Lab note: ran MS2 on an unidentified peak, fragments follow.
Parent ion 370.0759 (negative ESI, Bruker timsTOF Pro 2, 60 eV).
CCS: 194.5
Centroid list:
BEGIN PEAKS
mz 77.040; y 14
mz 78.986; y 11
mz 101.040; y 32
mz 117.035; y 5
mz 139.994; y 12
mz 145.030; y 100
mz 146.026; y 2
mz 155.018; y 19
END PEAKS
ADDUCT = [M-H]-
NEUTRAL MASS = 371.0827
PRECURSOR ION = C19H16NO5S-
FRAGMENTS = 155.018 C7H7O2S-, 145.030 C9H5O2-, 139.994 C6H4O2S-, 101.040 C8H5-, 77.040 C6H5-
FORMULA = C19H17NO5S
RDBE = 12
GROUPS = amide, benzene ring
SMILES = CC(NC(=O)c1cc(=O)c2ccccc2o1)c1ccc(S(C)(=O)=O)cc1
